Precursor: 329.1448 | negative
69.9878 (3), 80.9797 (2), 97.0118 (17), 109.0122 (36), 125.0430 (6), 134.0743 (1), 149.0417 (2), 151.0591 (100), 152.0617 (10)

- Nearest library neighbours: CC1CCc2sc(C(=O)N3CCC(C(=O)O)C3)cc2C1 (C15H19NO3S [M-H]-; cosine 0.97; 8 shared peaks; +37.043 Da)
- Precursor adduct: [M-H]-
- What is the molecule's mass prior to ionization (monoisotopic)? 330.1514
- Elemental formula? C17H22N4OS
- Precursor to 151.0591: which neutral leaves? C8H10N4O
- Enter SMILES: c12nnc(C)n1CC(NC(=O)c1cc3c(s1)CCC(C)C3)CC2
- MS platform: Bruker timsTOF Pro 2
- CE: 60 eV
- CCS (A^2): 191.4
